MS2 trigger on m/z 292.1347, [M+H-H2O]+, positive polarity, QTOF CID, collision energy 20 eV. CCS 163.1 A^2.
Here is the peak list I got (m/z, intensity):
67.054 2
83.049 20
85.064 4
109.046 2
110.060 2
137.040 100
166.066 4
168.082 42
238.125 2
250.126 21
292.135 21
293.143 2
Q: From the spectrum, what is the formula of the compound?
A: C16H20FNO4
Q: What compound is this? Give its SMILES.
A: Cc1ccc(F)c(C(=O)N(CCC(=O)O)C2CCOCC2)c1
